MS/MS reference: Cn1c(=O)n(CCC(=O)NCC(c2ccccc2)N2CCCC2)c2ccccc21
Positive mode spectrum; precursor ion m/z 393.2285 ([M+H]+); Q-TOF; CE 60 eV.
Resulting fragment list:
W (<5%):
92.0496 [C6H6N+] 103.0545 [C8H7+]
M (5-30%):
120.0812 [C8H10N+] 133.0767 [C8H9N2+] 149.0714 [C8H9N2O+]
S (>30%):
161.0717 [C9H9N2O+]
CCS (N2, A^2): 190.4
